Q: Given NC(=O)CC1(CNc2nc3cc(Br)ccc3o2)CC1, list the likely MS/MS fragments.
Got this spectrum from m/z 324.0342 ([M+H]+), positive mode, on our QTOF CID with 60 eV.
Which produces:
160.0277 999
134.0483 907 C7H6N2O+
238.9460 897
212.9664 642 C7H6BrN2O+
142.9499 422
167.9451 355 C6H3BrN+
170.9446 171
236.9667 123 C9H6BrN2O+
210.9515 120 C7H4BrN2O+
104.0383 119 C6H4N2+
182.9565 108 C6H4BrN2+
224.9668 63 C8H6BrN2O+
91.0427 59 C6H5N+
210.9629 58
79.0422 56 C5H5N+
117.0216 50 C7H3NO+
Ion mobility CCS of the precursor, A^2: 164.4
